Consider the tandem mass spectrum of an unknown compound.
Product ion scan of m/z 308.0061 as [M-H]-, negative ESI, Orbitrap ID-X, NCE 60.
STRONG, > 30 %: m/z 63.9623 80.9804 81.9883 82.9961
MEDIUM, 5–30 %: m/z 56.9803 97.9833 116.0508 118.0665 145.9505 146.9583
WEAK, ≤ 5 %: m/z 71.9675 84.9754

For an [M-H]- ion, the uncharged species has mass 308.0061 + 1.0073 = 309.0134 Da.
Filtering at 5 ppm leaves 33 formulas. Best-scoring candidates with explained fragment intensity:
C13H11NO4S2 +1.4 ppm, 100%
C10H12FNO5S2 -2.3 ppm, 100%
C8H12ClN5O2S2 +4.1 ppm, 100%
C10H9F2NO6S +4.9 ppm, 90%
Tied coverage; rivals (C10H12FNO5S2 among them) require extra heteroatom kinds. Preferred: C13H11NO4S2, +1.4 ppm, RDBE 9.
Explaining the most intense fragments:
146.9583 C4H3O2S2-, loss of C9H7NO2
145.9505 C4H2O2S2-, loss of C9H8NO2
118.0665 C8H8N-, loss of C5H2O4S2
116.0508 C8H6N-, loss of C5H4O4S2
97.9833 C4H2OS-, loss of C9H8NO3S
82.9961 C4H3S-, loss of C9H7NO4S
81.9883 C4H2S-, loss of C9H8NO4S
80.9804 C4HS-, loss of C9H9NO4S
63.9623 O2S-, loss of C13H10NO2S
Confirmed: O=C(O)c1cc(S(=O)(=O)N2CCc3ccccc32)cs1 (C13H11NO4S2).
Isomers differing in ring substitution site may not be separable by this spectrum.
